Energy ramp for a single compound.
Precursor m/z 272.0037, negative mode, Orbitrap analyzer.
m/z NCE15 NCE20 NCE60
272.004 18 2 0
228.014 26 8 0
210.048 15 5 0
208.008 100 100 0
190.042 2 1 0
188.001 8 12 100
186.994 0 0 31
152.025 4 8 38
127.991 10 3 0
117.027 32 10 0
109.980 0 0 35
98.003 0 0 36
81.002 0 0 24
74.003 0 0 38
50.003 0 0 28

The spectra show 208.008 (C9H4ClFN3-) as the strongest signal at low energy, with 188.001 (C9H3ClN3-) taking its place at high energy.
Q: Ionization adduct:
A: [M-H]-
Q: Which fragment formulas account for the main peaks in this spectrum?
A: 228.014 C9H5ClF2N3-, 208.008 C9H4ClFN3-, 188.001 C9H3ClN3-, 186.994 C9H2ClN3-, 152.025 C9H2N3-, 117.027 C4H3F2N2-, 109.980 C5HClN-, 74.003 C5N-
Q: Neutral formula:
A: C10H6ClF2N3O2
Q: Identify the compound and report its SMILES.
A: c1(C(F)F)c(C(=O)O)cnn1-c1ncccc1Cl
